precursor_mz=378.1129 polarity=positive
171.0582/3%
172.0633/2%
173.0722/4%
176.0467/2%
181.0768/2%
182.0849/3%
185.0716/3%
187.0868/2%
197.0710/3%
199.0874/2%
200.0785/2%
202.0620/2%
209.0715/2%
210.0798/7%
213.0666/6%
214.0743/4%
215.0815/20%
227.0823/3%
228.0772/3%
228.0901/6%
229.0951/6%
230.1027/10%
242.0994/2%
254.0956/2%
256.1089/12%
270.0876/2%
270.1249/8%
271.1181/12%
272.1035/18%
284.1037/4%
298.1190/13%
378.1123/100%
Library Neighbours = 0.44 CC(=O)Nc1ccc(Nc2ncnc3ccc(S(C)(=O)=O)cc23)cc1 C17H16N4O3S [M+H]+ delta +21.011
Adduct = [M+H]+
Neutral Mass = 377.1045
Candidate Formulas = C13H18F2N5O4P (-2.2 ppm), C17H19N3O5S (+2.9 ppm), C13H25ClFNO6S (-5.0 ppm), C9H17F6N3O6 (+9.2 ppm); 122 CHNOPSFCl formulas within 10 ppm
Formula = C17H19N3O5S
Fragments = 298.1190 C16H16N3O3+; 272.1035 C14H14N3O3+; 270.1249 C15H16N3O2+; 256.1089 C14H14N3O2+; 215.0815 C12H11N2O2+
Groups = amide; sulfone; pyridine; furan
Smiles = Cc1cc(-c2cc(C(=O)NCCS(C)(=O)=O)c3c(C)noc3n2)c(C)o1
Name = 6-(2,5-dimethylfuran-3-yl)-N-(2-methanesulfonylethyl)-3-methyl-[1,2]oxazolo[5,4-b]pyridine-4-carboxamide
Instrument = Bruker timsTOF Pro 2
Collision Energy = 20/40/60 eV combined
Ccs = 185.4
